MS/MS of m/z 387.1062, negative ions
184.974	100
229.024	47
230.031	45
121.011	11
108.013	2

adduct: [M+HCOO]-
formula: C15H22N2O3S2
precursor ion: C16H23N2O5S2-
smiles: CC(SCc1cccc(S(=O)(=O)N(C)C)c1)C(=O)NC1CC1
name: N-cyclopropyl-2-({[3-(dimethylsulfamoyl)phenyl]methyl}sulfanyl)propanamide
instrument: Bruker timsTOF Pro 2
collision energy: 40 eV
ccs: 183.2
